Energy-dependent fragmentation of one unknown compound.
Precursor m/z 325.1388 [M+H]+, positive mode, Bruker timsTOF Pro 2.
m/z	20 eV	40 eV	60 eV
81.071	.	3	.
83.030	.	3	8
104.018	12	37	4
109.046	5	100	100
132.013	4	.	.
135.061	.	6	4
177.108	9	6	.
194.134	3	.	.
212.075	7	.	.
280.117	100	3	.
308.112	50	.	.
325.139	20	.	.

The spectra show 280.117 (C15H19FNOS+) as the strongest signal at low energy, with 109.046 (C7H6F+) taking its place at high energy.
What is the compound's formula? C16H21FN2O2S. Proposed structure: NC(=O)CSCC(=O)NCC1(c2ccc(F)cc2)CCCC1. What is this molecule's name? 2-[(carbamoylmethyl)sulfanyl]-N-{[1-(4-fluorophenyl)cyclopentyl]methyl}acetamide.
